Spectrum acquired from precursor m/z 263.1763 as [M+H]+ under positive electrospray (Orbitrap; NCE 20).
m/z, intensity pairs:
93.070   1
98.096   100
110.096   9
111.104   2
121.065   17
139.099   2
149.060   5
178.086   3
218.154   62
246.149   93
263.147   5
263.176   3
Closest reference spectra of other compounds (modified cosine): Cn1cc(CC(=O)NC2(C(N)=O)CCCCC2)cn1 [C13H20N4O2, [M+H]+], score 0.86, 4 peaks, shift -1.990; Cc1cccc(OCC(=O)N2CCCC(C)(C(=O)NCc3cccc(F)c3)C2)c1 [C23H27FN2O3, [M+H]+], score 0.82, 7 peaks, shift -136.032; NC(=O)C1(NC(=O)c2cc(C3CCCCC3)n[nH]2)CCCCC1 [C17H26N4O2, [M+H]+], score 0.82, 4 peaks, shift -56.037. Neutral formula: C15H22N2O2. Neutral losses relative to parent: H3N (ammonia) to 246.149, CH3NO (formamide (or NH3 + CO)) to 218.154. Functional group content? amide; primary amine; benzene ring; piperidine. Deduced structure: CC1CCN(C(=O)COc2cccc(CN)c2)CC1.
